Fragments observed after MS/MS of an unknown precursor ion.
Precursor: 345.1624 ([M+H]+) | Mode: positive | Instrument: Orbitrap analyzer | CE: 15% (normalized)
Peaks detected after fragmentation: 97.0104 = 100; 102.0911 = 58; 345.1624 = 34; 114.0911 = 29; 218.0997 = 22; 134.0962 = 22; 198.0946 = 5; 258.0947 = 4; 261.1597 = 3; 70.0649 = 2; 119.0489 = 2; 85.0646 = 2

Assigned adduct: [M+H]+. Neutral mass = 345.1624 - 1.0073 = 344.1551 Da.
At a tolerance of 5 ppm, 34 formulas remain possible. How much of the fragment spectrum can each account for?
C9H22F2N8O2S -0.9 ppm, 90%
C19H24N2O2S -2.1 ppm, 100%
C12H21FN8OS +2.4 ppm, 100%
Equal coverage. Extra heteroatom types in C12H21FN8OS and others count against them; C19H24N2O2S stands (-2.1 ppm, RDBE 9).
Diagnostic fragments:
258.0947 C15H16NOS+, loss of C4H9NO
198.0946 C10H16NOS+, loss of C9H9NO
114.0911 C6H12NO+, loss of C13H13NOS
102.0911 C5H12NO+, loss of C14H13NOS
97.0104 C5H5S+, loss of C14H20N2O2
Structural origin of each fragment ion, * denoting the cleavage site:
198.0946 *N(Cc1cccs1)C1CCOCC1
114.0911 *CN(*)C1CCOCC1
102.0911 *N(*)C1CCOCC1
97.0104 *Cc1cccs1
With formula C19H24N2O2S, the structure that explains the spectrum is Cc1ccc(NC(=O)N(Cc2cccs2)C2CCOCC2)cc1C.
